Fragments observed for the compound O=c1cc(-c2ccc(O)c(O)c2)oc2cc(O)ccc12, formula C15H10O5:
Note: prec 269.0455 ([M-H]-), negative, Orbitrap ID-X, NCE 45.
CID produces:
133.0296	100%
135.0090	18%
91.0190	12%
269.0447	10%
213.0555	7%
153.0196	6%
197.0607	4%
241.0502	4%
